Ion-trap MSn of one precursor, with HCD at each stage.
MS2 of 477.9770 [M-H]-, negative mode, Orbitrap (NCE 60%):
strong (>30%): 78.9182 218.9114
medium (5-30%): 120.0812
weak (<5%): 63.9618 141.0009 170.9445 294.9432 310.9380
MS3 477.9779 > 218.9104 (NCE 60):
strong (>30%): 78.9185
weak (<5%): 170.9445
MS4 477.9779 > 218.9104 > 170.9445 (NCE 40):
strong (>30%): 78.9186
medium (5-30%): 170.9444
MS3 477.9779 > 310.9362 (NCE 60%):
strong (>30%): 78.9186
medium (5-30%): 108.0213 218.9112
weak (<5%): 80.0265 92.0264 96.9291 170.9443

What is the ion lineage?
C20H17BrNO4S2- -(C14H13NO2S)-> C6H4BrO2S- -(OS)-> C6H4BrO-
Top-ranked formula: C20H18BrNO4S2. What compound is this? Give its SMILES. Cc1ccc(NS(=O)(=O)c2cccc(S(=O)(=O)c3ccc(Br)cc3)c2)c(C)c1.
